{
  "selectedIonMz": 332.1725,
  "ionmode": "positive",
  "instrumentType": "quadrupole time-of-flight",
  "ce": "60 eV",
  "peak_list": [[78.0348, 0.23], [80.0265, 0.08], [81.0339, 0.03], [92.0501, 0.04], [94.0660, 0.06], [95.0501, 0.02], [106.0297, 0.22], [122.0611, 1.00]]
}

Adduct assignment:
[M+H]+
Assigned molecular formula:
C16H21N5O3
Top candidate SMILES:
n1c(C)noc1C1(NC(C)=O)CCN(Cc2ccc(OC)cn2)C1
